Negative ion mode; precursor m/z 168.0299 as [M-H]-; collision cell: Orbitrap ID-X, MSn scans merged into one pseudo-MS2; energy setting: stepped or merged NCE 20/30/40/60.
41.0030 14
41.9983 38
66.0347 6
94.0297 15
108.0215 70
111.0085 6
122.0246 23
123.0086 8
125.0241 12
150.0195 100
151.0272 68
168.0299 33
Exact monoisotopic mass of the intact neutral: 169.0375. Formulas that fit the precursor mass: C5H9F2NOS (-0.7 ppm), C7H7NO4 (-2.0 ppm). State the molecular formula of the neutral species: C7H7NO4. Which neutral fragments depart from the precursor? H2O (water) to 150.0195. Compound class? Benzenoids > Benzene and substituted derivatives > Benzoic acids and derivatives. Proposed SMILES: O=C(NO)c1ccc(O)c(O)c1. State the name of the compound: Didox.
